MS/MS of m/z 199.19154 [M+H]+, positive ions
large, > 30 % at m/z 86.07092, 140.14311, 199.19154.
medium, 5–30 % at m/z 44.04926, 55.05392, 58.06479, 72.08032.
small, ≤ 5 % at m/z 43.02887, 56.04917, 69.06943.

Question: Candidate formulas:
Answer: C10H22N4 (-0.9 ppm)
Question: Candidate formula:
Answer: C10H22N4
Question: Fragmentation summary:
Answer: 140.14311 C9H18N+; 86.07092 C3H8N3+; 72.08032 C4H10N+; 55.05392 C4H7+; 44.04926 C2H6N+
Question: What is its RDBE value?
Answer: 2
Question: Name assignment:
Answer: guanethidine sulfate
Question: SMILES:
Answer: NC(N)=NCCN1CCCCCCC1
Question: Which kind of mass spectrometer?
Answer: Orbitrap ID-X
Question: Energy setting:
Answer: merged NCE 20/30/60
